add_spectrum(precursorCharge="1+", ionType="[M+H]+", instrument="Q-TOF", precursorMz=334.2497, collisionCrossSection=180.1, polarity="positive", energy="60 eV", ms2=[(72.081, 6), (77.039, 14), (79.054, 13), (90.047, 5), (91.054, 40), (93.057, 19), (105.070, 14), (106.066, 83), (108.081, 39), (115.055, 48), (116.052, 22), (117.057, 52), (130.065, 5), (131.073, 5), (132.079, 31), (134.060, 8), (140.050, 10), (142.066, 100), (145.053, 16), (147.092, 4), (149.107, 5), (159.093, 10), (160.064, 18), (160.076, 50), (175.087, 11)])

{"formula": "C19H31N3O2", "groups": "amide, tertiary amine, benzene ring", "name": "N-[1-({3-[(diethylamino)methyl]phenyl}carbamoyl)ethyl]-2,2-dimethylpropanamide", "smiles": "CCN(CC)Cc1cccc(NC(=O)C(C)NC(=O)C(C)(C)C)c1"}
